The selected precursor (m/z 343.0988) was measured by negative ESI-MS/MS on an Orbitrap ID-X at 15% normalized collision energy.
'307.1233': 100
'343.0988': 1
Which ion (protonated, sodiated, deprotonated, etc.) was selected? [M+Cl]-
Neutral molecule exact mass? 308.1307
Which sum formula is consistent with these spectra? C14H20N4O2S
What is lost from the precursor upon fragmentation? ClH (hydrogen chloride) to 307.1233
Inferred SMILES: CCCS(=O)(=O)N1CCN(c2nc3ccccc3[nH]2)CC1
